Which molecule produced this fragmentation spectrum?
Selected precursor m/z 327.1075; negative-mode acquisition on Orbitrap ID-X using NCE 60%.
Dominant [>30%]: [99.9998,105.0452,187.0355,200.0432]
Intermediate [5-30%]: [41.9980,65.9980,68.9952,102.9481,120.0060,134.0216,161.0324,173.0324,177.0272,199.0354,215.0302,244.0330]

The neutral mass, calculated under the [M-H]- assumption, is 327.1075 + 1.0073 = 328.1148 Da.
5 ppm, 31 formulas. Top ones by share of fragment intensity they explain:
C14H15F3N4O2 +0.2 ppm, 94%
C12H12N10O2 +0.9 ppm, 81%
C11H16F4N4O3 -3.3 ppm, 82%
C14H15F3N4O2 is favoured by the fragmentation data (+0.2 ppm; RDBE 8).
Working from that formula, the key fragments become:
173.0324 C7H4F3N2-, loss of C7H10N2O2
161.0324 C6H4F3N2-, loss of C8H10N2O2
105.0452 C6H5N2-, loss of C8H9F3N2O2
65.9980 C3NO-, loss of C11H14F3N3O
41.9980 CNO-, loss of C13H14F3N3O; cyanate
So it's Cc1nc(C(=O)Nc2cc(C(C)(C)C)no2)cc(C(F)(F)F)n1, which fits C14H15F3N4O2.
